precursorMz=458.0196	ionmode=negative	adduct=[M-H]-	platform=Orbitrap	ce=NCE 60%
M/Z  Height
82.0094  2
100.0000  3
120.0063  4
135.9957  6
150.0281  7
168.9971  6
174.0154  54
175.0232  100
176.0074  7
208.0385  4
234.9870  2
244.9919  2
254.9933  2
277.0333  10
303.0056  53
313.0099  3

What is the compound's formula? C18H11Cl2F4N5O
Give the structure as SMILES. O=C(NC(=Nc1cc(C(F)(F)F)[nH]n1)Nc1cc(F)cc(Cl)c1)c1cccc(Cl)c1
Compound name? Parimifasor
